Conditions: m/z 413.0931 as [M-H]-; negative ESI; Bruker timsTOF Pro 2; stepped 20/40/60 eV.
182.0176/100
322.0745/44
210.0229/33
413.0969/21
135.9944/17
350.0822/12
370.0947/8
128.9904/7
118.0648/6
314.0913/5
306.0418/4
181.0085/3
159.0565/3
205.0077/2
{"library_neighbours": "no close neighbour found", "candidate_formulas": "C19H16ClFN6O2 (-0.9 ppm), C17H21ClFN4O3P (-4.8 ppm), C21H22Cl2F2O2 (+9.4 ppm); 243 CHNOPSFCl formulas within 10 ppm", "formula": "C19H16ClFN6O2", "groups": "amide, urea, benzene ring, aryl fluoride, aryl chloride", "smiles": "NC(=O)N1CCc2ccc(NC(=O)c3nnn(-c4ccc(Cl)cc4F)c3C)cc21", "name": "6-[1-(4-chloro-2-fluorophenyl)-5-methyl-1H-1,2,3-triazole-4-amido]-2,3-dihydro-1H-indole-1-carboxamide"}
